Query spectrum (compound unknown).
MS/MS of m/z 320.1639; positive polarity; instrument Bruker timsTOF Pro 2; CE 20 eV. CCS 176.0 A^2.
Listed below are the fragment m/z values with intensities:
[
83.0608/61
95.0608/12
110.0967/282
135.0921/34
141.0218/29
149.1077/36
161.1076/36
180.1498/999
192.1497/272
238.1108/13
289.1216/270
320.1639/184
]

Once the [M+H]+ adduct is accounted for, M = 320.1639 - 1.0073 = 319.1566 Da.
Even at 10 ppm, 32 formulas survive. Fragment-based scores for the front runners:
C13H25N3O4S +0.1 ppm, 98%
C11H19F2N7O2 -0.6 ppm, 99%
C16H22ClN5 +0.8 ppm, 100%
C12H23FN5O2P -2.2 ppm, 100%
C14H18FN7O +2.9 ppm, 100%
Candidate C16H22ClN5 preferred (+0.8 ppm, RDBE 8); candidates such as C14H18FN7O achieve the same coverage only with more heteroatom kinds.
Given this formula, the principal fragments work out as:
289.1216 C15H18ClN4+, loss of methylamine (CH5N)
192.1497 C11H18N3+, loss of C5H5ClN2
180.1498 C10H18N3+, loss of C6H5ClN2
110.0967 C7H12N+, loss of C9H11ClN4
83.0608 C4H7N2+, loss of C12H16ClN3
Spectrum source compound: C1CCC(CNc2ccc(Cl)cn2)C(c2cncn2C)N1C, C16H22ClN5.
